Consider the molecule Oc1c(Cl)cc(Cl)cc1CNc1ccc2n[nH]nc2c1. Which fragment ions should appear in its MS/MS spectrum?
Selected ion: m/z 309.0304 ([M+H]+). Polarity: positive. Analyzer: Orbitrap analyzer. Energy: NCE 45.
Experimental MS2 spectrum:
135.0664 100 C6H7N4+
174.9715 48 C7H5Cl2O+
107.0602 15
80.0492 12
134.0586 12 C6H6N4+
146.9763 3 C6H5Cl2+
309.0318 2 C13H11Cl2N4O+
